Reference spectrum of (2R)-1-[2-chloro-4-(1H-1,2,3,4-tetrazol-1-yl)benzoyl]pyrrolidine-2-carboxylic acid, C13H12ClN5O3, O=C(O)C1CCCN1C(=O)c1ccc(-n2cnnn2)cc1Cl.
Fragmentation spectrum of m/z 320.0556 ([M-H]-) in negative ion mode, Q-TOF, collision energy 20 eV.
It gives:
Peak: 114.057 / 36; Peak: 116.037 / 44; Peak: 151.007 / 39; Peak: 179.013 / 185; Peak: 184.051 / 159; Peak: 184.089 / 43; Peak: 210.070 / 24; Peak: 211.075 / 57; Peak: 212.083 / 277; Peak: 240.088 / 24; Peak: 246.043 / 72; Peak: 247.052 / 44; Peak: 248.059 / 999; Peak: 256.073 / 129; Peak: 276.066 / 23; Peak: 320.054 / 182
